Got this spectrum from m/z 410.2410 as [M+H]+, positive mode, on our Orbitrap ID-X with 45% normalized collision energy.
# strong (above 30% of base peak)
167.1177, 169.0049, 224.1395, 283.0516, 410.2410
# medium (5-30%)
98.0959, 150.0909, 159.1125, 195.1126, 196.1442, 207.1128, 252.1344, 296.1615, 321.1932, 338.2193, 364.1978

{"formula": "C19H31N5O5", "groups": "amide; imide; tertiary amine; urea; carbamate; piperidine; piperazine", "smiles": "C(C)CN1CCC2(CC1)NC(=O)N(CC(=O)N1CCN(C(=O)OCC)CC1)C2=O"}
